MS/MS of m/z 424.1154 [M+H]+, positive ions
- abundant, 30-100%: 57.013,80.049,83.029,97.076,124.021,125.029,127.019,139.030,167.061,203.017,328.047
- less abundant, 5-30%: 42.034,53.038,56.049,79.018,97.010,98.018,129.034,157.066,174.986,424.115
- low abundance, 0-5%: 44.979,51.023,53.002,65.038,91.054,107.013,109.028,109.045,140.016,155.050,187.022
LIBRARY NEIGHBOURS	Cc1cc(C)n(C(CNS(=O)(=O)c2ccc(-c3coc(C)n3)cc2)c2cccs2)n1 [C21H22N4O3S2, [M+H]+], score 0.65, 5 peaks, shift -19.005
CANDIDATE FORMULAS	C10H20ClF2N7O7 (+0.1 ppm), C19H22FN3O3S2 (-1.3 ppm), C19H17ClF3N5O (+1.8 ppm), C17H13F4N7O2 (+3.4 ppm), C13H20Cl2FN9O2 (-4.7 ppm); 102 CHNOPSFCl formulas within 5 ppm
FORMULA	C19H22FN3O3S2
SMILES	Cc1cc(C)n(C(CNS(=O)(=O)c2ccc(OCC)c(F)c2)c2ccsc2)n1
INSTRUMENT	Orbitrap ID-X, MSn scans merged into one pseudo-MS2
COLLISION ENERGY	NCE 20/30/40/60 merged
